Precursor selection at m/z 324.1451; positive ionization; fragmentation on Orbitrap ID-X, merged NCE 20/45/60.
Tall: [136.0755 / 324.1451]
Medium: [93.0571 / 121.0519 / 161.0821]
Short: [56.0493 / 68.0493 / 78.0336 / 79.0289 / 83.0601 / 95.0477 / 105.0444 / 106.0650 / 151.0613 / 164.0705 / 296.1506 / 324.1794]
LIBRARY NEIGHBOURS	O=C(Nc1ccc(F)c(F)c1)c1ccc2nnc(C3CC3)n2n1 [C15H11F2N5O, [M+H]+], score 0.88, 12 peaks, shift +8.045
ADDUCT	[M+H]+
FORMULA	C17H17N5O2
SMILES	COc1ccc(NC(=O)c2ccc3nnc(C4CC4)n3n2)c(C)c1
